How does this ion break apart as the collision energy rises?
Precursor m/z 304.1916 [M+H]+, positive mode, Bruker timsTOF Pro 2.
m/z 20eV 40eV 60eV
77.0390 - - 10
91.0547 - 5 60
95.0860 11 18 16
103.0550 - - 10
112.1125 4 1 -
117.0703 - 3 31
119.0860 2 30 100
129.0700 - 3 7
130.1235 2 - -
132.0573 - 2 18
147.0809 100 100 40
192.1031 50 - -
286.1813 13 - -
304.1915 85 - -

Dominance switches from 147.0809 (C10H11O+) to 119.0860 (C9H11+) across the collision energy range.
fragments: 286.1813 C18H24NO2+, 192.1031 C11H14NO2+, 147.0809 C10H11O+, 132.0573 C9H8O+, 119.0860 C9H11+, 117.0703 C9H9+, 103.0550 C8H7+, 95.0860 C7H11+
formula: C18H25NO3
smiles: Cc1ccc2c(c1)CCC(C(=O)NC1CCCC(CO)C1)O2
